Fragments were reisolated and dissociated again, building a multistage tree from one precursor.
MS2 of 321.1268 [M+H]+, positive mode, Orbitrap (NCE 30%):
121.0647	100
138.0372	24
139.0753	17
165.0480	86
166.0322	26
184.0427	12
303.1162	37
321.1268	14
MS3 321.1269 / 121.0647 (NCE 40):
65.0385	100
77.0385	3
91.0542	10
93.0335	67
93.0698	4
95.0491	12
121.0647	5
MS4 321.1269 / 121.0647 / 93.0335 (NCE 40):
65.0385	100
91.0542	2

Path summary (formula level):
C16H21N2O3S+, minus C8H12N2O2S gives C8H9O+, minus C2H4 gives C6H5O+
- Identify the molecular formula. C16H20N2O3S
- Which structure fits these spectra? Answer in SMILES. OC(=O)C1C2CCC(C2)C1NC(=O)Cc1csc(C2CC2)n1
